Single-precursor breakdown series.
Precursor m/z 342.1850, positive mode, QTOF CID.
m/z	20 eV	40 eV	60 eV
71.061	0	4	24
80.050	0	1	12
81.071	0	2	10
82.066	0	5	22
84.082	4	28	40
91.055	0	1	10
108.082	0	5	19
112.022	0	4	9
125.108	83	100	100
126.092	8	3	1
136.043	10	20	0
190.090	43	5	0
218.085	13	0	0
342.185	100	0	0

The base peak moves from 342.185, C16H28N3O3S+, at the lowest energy to 125.108, C7H13N2+, at the highest.
adduct	[M+H]+
fragments	190.090 C8H16NO2S+; 136.043 C4H10NO2S+; 125.108 C7H13N2+; 84.082 C5H10N+; 82.066 C5H8N+; 81.071 C6H9+; 80.050 C5H6N+
formula	C16H27N3O3S
smiles	CCCS(=O)(=O)N1CCC(c2nc(C3CCCCC3)no2)CC1
